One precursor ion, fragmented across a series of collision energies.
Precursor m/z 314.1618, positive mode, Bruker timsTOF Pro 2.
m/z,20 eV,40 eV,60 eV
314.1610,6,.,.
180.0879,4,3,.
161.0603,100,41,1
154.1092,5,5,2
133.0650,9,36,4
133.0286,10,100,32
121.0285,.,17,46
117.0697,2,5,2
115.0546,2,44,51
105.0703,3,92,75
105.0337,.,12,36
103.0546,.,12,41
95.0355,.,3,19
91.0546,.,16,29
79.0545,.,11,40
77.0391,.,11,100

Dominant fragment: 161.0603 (C10H9O2+) at low energy, 77.0391 (C6H5+) at high energy.
{"adduct": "[M+H]+", "fragments": "161.0603 C10H9O2+; 133.0650 C9H9O+; 133.0286 C8H5O2+; 121.0285 C7H5O2+; 115.0546 C9H7+; 105.0703 C8H9+; 105.0337 C7H5O+; 103.0546 C8H7+", "formula": "C16H19N5O2", "smiles": "O(CC=C)c1ccccc1C(=O)N1CCN(c2nc[nH]n2)CC1"}
